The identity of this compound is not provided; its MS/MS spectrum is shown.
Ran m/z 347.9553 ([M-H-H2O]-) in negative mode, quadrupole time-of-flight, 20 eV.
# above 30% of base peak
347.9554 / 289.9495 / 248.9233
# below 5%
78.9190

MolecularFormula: C11H14BrNO6S
Annotated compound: (2R)-2-(3-bromo-4-methoxybenzenesulfonamido)-4-hydroxybutanoic acid
Resolved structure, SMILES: COc1ccc(S(=O)(=O)NC(CCO)C(=O)O)cc1Br
